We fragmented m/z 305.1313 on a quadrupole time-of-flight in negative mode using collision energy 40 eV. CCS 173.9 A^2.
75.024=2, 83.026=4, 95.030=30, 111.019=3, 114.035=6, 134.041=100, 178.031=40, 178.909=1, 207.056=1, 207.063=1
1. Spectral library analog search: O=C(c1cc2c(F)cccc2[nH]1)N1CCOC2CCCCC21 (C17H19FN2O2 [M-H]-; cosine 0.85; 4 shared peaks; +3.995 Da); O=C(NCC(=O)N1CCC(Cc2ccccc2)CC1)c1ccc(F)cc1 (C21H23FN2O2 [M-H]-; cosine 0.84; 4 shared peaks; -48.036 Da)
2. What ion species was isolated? [M-H]-
3. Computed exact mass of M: 306.1380
4. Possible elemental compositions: C16H19FN2O3 (+2.0 ppm), C10H20FN6O2P (+5.3 ppm), C24H18 (-7.4 ppm); 33 CHNOPSFCl formulas within 10 ppm
5. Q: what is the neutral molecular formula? C16H19FN2O3
6. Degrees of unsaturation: 8
7. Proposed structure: O1CCC2(CC1)CN(C(=O)CNC(=O)c1cccc(F)c1)C2
